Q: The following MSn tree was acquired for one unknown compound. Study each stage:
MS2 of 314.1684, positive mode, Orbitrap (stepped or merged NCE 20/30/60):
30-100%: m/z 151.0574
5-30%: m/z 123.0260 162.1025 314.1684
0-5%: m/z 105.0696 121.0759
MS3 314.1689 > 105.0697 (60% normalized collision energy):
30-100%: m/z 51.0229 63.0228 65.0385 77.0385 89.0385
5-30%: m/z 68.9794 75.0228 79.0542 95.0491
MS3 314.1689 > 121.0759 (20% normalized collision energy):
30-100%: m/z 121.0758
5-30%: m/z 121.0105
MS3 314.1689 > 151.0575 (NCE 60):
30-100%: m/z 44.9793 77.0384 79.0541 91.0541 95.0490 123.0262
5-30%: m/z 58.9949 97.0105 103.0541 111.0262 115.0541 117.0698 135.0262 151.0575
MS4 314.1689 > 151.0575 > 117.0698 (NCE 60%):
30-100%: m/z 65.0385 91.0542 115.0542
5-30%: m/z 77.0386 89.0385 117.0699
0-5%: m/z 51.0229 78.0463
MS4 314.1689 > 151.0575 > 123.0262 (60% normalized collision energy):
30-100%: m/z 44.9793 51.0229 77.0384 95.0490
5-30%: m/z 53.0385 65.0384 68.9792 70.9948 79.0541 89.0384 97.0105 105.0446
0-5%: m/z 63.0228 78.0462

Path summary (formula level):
C18H24N3S+ -(C11H15NS)-> C7H9N2+
C18H24N3S+ -(C9H13N3)-> C9H11S+ -(H2S)-> C9H9+
C18H24N3S+ -(C9H13N3)-> C9H11S+ -(C2H4)-> C7H7S+
{"adduct": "[M+H]+", "formula": "C18H23N3S", "smiles": "c1ccc(N2CCN(Cc3csc4c3CCCC4)CC2)nc1", "name": "1-(PYRIDIN-2-YL)-4-[(4,5,6,7-TETRAHYDRO-1-BENZOTHIOPHEN-3-YL)METHYL]PIPERAZINE"}
